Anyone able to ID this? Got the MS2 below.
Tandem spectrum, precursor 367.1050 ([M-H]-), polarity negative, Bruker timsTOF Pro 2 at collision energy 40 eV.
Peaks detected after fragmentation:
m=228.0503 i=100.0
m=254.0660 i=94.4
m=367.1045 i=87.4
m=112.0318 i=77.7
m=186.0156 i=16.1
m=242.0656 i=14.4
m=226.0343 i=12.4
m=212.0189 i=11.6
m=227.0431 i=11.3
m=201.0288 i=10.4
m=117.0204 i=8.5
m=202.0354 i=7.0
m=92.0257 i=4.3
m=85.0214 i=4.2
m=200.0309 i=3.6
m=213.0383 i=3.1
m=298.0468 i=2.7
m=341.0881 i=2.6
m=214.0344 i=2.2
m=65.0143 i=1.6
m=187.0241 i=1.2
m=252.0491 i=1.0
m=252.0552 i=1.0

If [M-H]- is correct, the neutral compound is 367.1050 + 1.0073 = 368.1123 Da.
Only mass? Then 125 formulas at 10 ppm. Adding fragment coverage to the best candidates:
C14H12F4N8 +0.5 ppm, 100%
C16H18F2N4O2S +1.1 ppm, 100%
C12H17N8O4P +3.4 ppm, 100%
Parsimony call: C14H12F4N8 (+0.5 ppm, RDBE 11) beats C12H17N8O4P, which covers the fragments equally but needs more heteroatom kinds.
Given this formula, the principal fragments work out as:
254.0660 C10H7F3N5-, loss of C4H4FN3
242.0656 C9H7F3N5-, loss of C5H4FN3
228.0503 C8H5F3N5-, loss of C6H6FN3
226.0343 C8H3F3N5-, loss of C6H8FN3
212.0189 C7HF3N5-, loss of C7H10FN3
202.0354 C6H3F3N5-, loss of C8H8FN3
117.0204 C5HN4-, loss of C9H10F4N4
112.0318 C4H3FN3-, loss of C10H8F3N5
92.0257 C4H2N3-, loss of C10H9F4N5
For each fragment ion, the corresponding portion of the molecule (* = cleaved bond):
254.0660 *CCN(CC*)c1nc(C(F)(F)F)nc2[nH]cnc12
202.0354 *N(*)c1nc(C(F)(F)F)nc2[nH]cnc12
117.0204 *c1nc(*)c2nc[nH]c2n1
112.0318 *N(*)c1ncc(F)cn1
All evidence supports C14H12F4N8 with the connectivity Fc1cnc(N2CCN(c3nc(C(F)(F)F)nc4[nH]cnc34)CC2)nc1.
